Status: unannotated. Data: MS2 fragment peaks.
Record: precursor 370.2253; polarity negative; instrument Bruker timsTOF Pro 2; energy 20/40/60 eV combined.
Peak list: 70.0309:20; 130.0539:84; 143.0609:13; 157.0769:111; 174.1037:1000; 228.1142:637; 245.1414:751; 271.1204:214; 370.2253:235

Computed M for [M-H]-: 370.2253 + 1.0073 = 371.2326
Of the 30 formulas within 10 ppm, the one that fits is C20H29N5O2 (+1.2 ppm, RDBE 9).
Assign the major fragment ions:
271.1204 C14H15N4O2-, loss of C6H13N
245.1414 C13H17N4O-, loss of C7H11NO
228.1142 C13H14N3O-, loss of C7H14N2O
174.1037 C10H12N3-, loss of C10H16N2O2
157.0769 C10H9N2-, loss of C10H19N3O2
Interpreted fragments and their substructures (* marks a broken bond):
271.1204 *C(=O)NCCC(=O)NCCCc1nc2ccccc2[nH]1
245.1414 *NCCC(=O)NCCCc1nc2ccccc2[nH]1
228.1142 *CCC(=O)NCCCc1nc2ccccc2[nH]1
174.1037 *NCCCc1nc2ccccc2[nH]1
Our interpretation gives N-[3-(1H-1,3-benzodiazol-2-yl)propyl]-3-[(cyclohexylcarbamoyl)amino]propanamide (C20H29N5O2): O=C(CCNC(=O)NC1CCCCC1)NCCCc1nc2ccccc2[nH]1
